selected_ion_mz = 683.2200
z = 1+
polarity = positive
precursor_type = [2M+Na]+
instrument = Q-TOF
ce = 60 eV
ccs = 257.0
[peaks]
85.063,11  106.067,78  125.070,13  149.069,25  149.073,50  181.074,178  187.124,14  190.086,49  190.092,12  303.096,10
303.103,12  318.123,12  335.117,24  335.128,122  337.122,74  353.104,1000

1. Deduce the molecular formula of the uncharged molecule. C16H18N4O2S
2. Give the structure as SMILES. c1[nH]ncc1CCCS(=O)(=O)c1nccn1-c1cccc(C)c1
